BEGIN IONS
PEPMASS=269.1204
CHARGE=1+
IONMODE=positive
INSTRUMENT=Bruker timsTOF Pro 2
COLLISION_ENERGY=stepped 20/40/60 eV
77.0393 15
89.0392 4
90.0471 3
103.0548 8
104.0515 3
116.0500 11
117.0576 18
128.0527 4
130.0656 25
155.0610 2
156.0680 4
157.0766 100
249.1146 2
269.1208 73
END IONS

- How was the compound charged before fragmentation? [M+H]+
- Give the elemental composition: C15H13FN4
- Functional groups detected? benzene ring, pyridine, pyrazole, aryl fluoride
- Putative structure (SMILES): Fc1cnccc1NCc1ccn(-c2ccccc2)n1
- Structure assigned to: 3-fluoro-N-[(1-phenyl-1H-pyrazol-3-yl)methyl]pyridin-4-amine
